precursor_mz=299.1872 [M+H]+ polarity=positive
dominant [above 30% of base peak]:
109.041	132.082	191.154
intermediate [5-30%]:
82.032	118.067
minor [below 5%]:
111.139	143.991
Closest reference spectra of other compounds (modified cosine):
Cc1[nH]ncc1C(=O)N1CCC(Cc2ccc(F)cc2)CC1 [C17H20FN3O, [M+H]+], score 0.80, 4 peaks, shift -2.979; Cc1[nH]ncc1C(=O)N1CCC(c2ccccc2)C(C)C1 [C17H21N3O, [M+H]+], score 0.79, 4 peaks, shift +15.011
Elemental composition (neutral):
C17H22N4O
Inferred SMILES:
Cc1cccc(N2CCN(C(=O)c3cn[nH]c3C)CC2)c1C
Which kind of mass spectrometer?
Bruker timsTOF Pro 2
CE:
stepped 20/40/60 eV
CCS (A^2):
175.8
